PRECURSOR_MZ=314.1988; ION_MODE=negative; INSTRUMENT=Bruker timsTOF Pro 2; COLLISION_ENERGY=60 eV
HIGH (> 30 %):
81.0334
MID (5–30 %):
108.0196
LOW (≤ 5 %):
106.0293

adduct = [M-H]-
formula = C17H25N5O
groups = nitrile, urea, pyrazole
smiles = CC(C1CC1)n1cc(NC(=O)NCC2CCC(C#N)CC2)cn1
